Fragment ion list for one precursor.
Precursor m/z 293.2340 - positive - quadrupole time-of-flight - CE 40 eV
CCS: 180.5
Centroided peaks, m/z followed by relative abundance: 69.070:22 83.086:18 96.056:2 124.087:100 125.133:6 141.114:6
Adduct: [M+H]+
Neutral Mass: 292.2263
Formula: C16H28N4O
Groups: amide
Smiles: CC1CC(C(=O)NCCCc2ncnn2C)CC(C)(C)C1
Name: 3,3,5-trimethyl-N-[3-(1-methyl-1H-1,2,4-triazol-5-yl)propyl]cyclohexane-1-carboxamide
